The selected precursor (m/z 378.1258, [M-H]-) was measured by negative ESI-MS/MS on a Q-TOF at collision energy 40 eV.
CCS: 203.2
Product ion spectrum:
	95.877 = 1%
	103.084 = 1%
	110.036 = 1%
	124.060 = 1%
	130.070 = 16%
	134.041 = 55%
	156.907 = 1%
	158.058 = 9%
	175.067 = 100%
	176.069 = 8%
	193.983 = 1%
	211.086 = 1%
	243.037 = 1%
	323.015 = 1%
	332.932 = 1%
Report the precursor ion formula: C21H17FN3O3-. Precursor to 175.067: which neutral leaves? C11H9NO3. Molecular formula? C21H18FN3O3. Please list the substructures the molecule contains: carboxylic acid; amide; benzene ring; pyrazole; aryl fluoride. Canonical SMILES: Cc1cc(F)ccc1-n1ccc(C(=O)N2Cc3ccccc3CC2C(=O)O)n1.
